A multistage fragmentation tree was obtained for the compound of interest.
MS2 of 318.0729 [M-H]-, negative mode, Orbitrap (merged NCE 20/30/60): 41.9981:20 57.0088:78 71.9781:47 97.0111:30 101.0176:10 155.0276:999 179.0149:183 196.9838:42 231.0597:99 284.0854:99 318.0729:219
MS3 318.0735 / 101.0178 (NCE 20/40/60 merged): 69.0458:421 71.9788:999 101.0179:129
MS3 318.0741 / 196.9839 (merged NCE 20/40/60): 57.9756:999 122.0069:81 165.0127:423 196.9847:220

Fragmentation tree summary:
C15H16N3OS2-, minus C12H11NOS gives C3H5N2S-
C15H16N3OS2-, minus C8H11N gives C7H5N2OS2-
{"formula": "C15H17N3OS2", "smiles": "Cc1cc(C(=O)NNC(=S)NC(C)c2ccccc2)cs1"}
